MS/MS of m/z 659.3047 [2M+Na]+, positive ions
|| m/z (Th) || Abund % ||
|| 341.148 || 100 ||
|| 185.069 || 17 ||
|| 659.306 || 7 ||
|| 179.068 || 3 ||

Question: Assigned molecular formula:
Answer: C17H22N2O4
Question: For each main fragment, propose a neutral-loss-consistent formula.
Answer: 341.148 C17H22N2NaO4+; 185.069 C9H10N2NaO+
Question: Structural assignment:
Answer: CCOc1ccc(C#N)cc1NC(=O)CC(CC)(CC)C(=O)O
Question: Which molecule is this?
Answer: 3-[(5-cyano-2-ethoxyphenyl)carbamoyl]-2,2-diethylpropanoic acid
Question: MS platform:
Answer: Bruker timsTOF Pro 2
Question: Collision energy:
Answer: stepped 20/40/60 eV
Question: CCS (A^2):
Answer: 251.7
